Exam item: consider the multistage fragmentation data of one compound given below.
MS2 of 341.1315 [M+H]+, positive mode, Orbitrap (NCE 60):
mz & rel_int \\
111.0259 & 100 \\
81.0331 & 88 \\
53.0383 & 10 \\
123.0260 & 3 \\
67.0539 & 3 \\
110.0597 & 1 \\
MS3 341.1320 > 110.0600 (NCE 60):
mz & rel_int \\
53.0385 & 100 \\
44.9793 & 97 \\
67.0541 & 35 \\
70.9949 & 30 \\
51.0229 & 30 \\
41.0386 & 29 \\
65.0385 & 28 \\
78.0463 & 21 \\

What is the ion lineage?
C19H21N2O2S+ -(C13H13NOS)-> C6H8NO+
Question: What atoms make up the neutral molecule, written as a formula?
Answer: C19H20N2O2S
Question: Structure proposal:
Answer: Cc1ccccc1NC(=O)N(CCc1cccs1)Cc1ccco1
